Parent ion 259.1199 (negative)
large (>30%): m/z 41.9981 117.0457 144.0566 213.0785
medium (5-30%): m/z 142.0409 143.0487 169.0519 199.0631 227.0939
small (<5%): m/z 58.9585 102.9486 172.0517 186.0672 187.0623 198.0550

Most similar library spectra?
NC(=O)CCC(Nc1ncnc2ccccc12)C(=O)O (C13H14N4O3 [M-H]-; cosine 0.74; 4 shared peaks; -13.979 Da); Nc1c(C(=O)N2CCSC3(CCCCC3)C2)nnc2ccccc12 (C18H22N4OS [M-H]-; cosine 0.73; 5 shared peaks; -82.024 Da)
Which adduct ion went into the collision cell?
[M-H]-
Formula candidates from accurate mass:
C13H16N4O2 (-0.6 ppm), C10H20ClF3N2 (+1.8 ppm), C8H17ClN8 (+2.7 ppm), C10H17FN4O3 (-5.0 ppm); 8 CHNOPSFCl formulas within 5 ppm
What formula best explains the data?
C13H16N4O2
What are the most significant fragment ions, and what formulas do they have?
227.0939 C12H11N4O-, 213.0785 C11H9N4O-, 199.0631 C10H7N4O-, 169.0519 C9H5N4-, 144.0566 C8H6N3-, 143.0487 C8H5N3-, 142.0409 C8H4N3-, 41.9981 CNO-
Output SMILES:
CCC(CO)NC(=O)c1ccc2c(N)ncnc2c1
Which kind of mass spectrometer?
Orbitrap ID-X
CE:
NCE 60
